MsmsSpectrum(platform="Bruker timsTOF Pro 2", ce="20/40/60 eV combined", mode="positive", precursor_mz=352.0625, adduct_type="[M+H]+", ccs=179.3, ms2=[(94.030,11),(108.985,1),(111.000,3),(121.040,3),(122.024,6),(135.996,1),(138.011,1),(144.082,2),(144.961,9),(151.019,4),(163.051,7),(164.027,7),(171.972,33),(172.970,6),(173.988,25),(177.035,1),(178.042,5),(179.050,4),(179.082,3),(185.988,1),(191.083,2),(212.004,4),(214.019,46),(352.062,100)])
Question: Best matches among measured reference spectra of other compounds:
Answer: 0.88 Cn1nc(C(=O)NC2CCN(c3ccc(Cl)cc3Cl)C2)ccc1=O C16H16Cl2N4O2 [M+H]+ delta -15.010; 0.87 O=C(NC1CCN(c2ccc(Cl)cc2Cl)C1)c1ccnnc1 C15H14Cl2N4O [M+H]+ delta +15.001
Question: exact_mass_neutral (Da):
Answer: 351.0541
Question: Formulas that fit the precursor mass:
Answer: C12H8ClF2N9 (-2.0 ppm), C16H15Cl2N3O2 (+3.1 ppm), C11H13Cl2F2N7 (-7.2 ppm), C10H20Cl2FN3O3S (-9.7 ppm); 117 CHNOPSFCl formulas within 10 ppm
Question: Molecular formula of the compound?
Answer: C16H15Cl2N3O2
Question: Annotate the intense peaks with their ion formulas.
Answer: 214.019 C10H10Cl2N+; 173.988 C7H6Cl2N+; 171.972 C7H4Cl2N+
Question: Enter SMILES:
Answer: O=C(NC1CCN(c2ccc(Cl)cc2Cl)C1)c1cccc(=O)[nH]1
